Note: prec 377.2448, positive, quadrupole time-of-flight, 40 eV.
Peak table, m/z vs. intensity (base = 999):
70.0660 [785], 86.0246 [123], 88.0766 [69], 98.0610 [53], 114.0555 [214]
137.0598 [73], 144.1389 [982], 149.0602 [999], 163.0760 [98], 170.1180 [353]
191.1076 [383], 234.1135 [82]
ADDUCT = [M+H]+
FORMULA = C21H32N2O4
SMILES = CC(C)COC1CCN(C(=O)NCC(C)(C)c2ccc3c(c2)OCCO3)C1
